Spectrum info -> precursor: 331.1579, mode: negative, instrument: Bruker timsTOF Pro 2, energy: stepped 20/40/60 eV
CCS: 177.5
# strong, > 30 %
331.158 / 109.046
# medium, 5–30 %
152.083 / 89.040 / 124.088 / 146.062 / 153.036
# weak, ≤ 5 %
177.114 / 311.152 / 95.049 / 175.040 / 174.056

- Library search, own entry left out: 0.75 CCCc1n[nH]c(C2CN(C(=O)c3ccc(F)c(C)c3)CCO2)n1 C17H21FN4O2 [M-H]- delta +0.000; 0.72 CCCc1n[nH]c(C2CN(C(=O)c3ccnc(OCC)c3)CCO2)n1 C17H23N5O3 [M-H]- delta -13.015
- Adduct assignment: [M-H]-
- Based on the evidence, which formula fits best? C17H21FN4O2
- Peak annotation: 152.083 C7H10N3O-, 146.062 C9H8NO-, 124.088 C6H10N3-, 109.046 C7H6F-, 89.040 C7H5-
- Suggested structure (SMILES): CCCc1n[nH]c(C2CN(C(=O)c3cc(C)ccc3F)CCO2)n1
